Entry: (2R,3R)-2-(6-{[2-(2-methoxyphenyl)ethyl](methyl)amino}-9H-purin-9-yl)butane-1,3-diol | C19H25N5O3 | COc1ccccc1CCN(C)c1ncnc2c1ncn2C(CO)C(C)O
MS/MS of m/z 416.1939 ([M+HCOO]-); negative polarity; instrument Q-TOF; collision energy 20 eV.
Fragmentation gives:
MAJOR (above 30% of base peak): 282.1374 [C15H16N5O-],308.1515 [C17H18N5O-],370.1904 [C19H24N5O3-]
MODERATE (5-30%): 370.1799,416.1982
MINOR (below 5%): 309.1592,322.1628
Ion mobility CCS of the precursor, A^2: 199.4
